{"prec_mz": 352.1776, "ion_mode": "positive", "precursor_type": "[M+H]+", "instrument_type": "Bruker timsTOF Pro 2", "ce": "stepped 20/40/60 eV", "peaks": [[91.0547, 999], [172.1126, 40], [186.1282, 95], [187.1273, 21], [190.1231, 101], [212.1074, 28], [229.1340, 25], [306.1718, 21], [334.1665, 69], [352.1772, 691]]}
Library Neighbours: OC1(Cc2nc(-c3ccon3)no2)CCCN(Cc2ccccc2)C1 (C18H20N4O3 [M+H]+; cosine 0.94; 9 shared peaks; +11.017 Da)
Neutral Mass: 351.1695
Candidate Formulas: C14H24F3N5S (-0.4 ppm), C19H21N5O2 (+2.3 ppm), C16H25N5O2S (-7.3 ppm), C17H31Cl2NO2 (-8.1 ppm); 40 CHNOPSFCl formulas within 10 ppm
Formula: C19H21N5O2
Neutral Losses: H2O (water) to 334.1665
Diagnostic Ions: 91.0547 = benzyl/tropylium
Smiles: OC1(Cc2nc(-c3ccncn3)no2)CCCN(Cc2ccccc2)C1
